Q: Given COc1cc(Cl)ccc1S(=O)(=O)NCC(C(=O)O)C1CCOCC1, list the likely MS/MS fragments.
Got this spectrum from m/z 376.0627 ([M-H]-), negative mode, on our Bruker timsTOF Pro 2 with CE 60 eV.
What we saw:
77.9657   947
78.9733   89
79.9816   46
126.0112   95
140.9985   1000
141.9836   48
187.9578   436
219.9836   552
CCS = 183.0
